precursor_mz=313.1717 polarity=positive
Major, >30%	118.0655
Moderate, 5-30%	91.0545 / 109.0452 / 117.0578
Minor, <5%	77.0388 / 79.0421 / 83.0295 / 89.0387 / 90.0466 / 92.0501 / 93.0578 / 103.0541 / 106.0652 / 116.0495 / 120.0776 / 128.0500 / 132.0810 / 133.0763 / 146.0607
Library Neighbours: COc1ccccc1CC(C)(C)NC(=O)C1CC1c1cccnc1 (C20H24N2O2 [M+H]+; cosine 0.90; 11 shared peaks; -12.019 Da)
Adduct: [M+H]+
Neutral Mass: 312.1638
Candidate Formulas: C19H21FN2O (+2.0 ppm), C9H19F3N8O (+3.3 ppm), C11H25FN4O3S (+4.1 ppm); 28 CHNOPSFCl formulas within 10 ppm
Formula: C19H21FN2O
Fragments: 118.0655 C8H8N+; 117.0578 C8H7N+; 91.0545 C7H7+
Name: N-[2-(3-fluorophenyl)-2-methylpropyl]-2-(pyridin-3-yl)cyclopropane-1-carboxamide
Smiles: CC(C)(CNC(=O)C1CC1c1cccnc1)c1cccc(F)c1
Instrument: Bruker timsTOF Pro 2
Collision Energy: 60 eV
Ccs: 175.1
